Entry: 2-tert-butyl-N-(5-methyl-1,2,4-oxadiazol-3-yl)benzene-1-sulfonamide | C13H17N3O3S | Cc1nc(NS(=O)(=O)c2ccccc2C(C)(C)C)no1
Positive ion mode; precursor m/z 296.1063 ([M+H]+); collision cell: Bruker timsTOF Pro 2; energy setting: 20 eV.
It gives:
91.0543 58
100.0514 2
105.0704 8
132.0559 2
133.1012 13
134.0719 19
156.0117 3
175.1230 3
176.0831 3
180.0229 4
181.0682 4
197.0638 5
198.0337 30
240.0444 26
254.0961 3
278.0952 3
296.1069 100
